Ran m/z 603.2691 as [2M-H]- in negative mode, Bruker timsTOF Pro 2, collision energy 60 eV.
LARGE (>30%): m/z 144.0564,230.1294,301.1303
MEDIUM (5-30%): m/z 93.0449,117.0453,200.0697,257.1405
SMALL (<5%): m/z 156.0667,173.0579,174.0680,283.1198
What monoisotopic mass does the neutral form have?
302.1379
Q: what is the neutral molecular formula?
C15H18N4O3
Assign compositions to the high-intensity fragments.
301.1303 C15H17N4O3-, 257.1405 C14H17N4O-, 174.0680 C9H8N3O-, 156.0667 C7H10NO3-, 144.0564 C8H6N3-
SMILES:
CCC(C)C(NC(=O)c1cnn(-c2cccnc2)c1)C(=O)O
State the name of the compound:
(2S,3S)-3-methyl-2-{[1-(pyridin-3-yl)-1H-pyrazol-4-yl]formamido}pentanoic acid
